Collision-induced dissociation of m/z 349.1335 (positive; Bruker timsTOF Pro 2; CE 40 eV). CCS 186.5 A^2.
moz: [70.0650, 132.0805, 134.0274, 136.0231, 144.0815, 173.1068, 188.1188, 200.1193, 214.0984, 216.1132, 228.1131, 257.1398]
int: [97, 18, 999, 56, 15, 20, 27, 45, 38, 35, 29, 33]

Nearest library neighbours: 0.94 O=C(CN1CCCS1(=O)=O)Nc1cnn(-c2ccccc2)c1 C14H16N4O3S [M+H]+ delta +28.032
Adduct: [M+H]+
Neutral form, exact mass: 348.1256
So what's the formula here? C16H20N4O3S
Exercise: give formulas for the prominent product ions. 200.1193 C12H14N3+; 134.0274 C4H8NO2S+; 70.0650 C4H8N+
Identify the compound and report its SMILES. N1(CC(=O)Nc2cnn(-c3ccc(C)cc3C)c2)CCCS1(=O)=O
